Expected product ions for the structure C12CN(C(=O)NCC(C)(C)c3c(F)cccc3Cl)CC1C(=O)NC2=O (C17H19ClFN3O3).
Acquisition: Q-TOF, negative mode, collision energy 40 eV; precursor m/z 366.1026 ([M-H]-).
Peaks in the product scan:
S over 30%: 139.0514 110.0248
M 5 to 30%: 346.0968 97.0171
Collision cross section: 175.3
